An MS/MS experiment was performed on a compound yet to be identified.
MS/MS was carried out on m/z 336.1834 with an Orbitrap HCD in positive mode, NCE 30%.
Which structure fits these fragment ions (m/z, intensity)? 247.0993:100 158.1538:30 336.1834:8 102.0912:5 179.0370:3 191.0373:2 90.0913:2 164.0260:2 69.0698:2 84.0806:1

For [M+H]+ the neutral molecule weighs 336.1834 - 1.0073 = 335.1761.
Note: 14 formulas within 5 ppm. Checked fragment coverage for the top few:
C17H26N3O2P -0.4 ppm, 100%
C18H26ClN3O -0.9 ppm, 100%
C19H21N5O +4.5 ppm, 100%
Tied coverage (C18H26ClN3O / C19H21N5O). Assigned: C18H26ClN3O | -0.9 ppm | RDBE 7
So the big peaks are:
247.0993 C14H16ClN2+, loss of C4H11NO
179.0370 C9H8ClN2+, loss of C9H19NO
158.1538 C9H20NO+, loss of C9H7ClN2
102.0912 C5H12NO+, loss of C13H15ClN2
The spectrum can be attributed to Hydroxychloroquine, C18H26ClN3O, CCN(CCO)CCCC(C)Nc1ccnc2cc(Cl)ccc12.
Which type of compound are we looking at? Aminoquinolines and derivatives
